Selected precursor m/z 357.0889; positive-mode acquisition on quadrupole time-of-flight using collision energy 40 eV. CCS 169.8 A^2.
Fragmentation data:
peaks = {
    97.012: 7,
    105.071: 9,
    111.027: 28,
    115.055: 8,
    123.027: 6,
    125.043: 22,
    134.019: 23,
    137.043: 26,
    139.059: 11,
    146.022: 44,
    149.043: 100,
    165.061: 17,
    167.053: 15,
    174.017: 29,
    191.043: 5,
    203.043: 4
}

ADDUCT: [M+H]+
FORMULA: C16H15F3N2O2S
SMILES: CC1(CNC(=O)c2ncccc2C(F)(F)F)OCCc2sccc21
NAME: N-({4-methyl-4H,6H,7H-thieno[3,2-c]pyran-4-yl}methyl)-3-(trifluoromethyl)pyridine-2-carboxamide
